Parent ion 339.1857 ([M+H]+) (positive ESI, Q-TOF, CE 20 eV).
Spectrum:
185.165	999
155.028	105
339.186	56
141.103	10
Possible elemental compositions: C24H22N2 (+0.4 ppm), C16H26N4O2S (+2.3 ppm), C23H27Cl (-5.0 ppm), C17H27N2O3P (+7.4 ppm), C13H22N8O3 (-9.1 ppm); 36 CHNOPSFCl formulas within 10 ppm. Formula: C16H26N4O2S. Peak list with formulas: 185.165 C10H21N2O+; 155.028 C6H7N2OS+. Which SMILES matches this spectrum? CCCC(=O)NCC1CCCN(C(=O)c2c(C)nsc2NC)C1.
